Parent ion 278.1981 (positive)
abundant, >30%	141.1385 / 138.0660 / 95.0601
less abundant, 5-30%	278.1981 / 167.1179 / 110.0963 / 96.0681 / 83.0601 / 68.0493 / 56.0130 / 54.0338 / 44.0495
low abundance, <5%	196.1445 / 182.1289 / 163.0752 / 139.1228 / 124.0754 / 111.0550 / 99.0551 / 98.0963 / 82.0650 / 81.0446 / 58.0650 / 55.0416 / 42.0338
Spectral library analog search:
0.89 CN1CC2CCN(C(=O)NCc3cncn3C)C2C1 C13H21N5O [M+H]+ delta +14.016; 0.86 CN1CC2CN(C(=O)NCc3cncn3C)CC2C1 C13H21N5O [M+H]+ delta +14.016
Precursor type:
[M+H]+
Exact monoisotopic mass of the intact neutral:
277.1903
Which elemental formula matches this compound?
C14H23N5O
Which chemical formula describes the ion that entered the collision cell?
C14H24N5O+
Give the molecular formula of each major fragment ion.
141.1385 C8H17N2+, 138.0660 C6H8N3O+, 96.0681 C5H8N2+, 95.0601 C5H7N2+, 83.0601 C4H7N2+
Predicted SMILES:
CN1CC2CCCN(C(=O)NCc3cncn3C)C2C1
MS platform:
Orbitrap ID-X, MSn scans merged into one pseudo-MS2
Collision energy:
NCE 20/30/40/60 merged
